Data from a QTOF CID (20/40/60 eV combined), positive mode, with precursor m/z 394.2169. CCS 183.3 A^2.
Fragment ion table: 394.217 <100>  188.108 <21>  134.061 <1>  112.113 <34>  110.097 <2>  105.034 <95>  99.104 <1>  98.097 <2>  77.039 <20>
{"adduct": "[M+H]+", "neutral_mass": "393.2086", "precursor_ion": "C20H32N3O3S+", "fragments": "188.108 C12H14NO+, 112.113 C7H14N+, 105.034 C7H5O+, 77.039 C6H5+", "diagnostic_ions": "105.034 = benzoyl; 77.039 = phenyl", "formula": "C20H31N3O3S", "rdbe": "7", "groups": "amide, tertiary amine, sulfonamide, benzene ring, piperidine", "smiles": "CN1CCC(CN(C)S(=O)(=O)C2CCCN(C(=O)c3ccccc3)C2)CC1"}
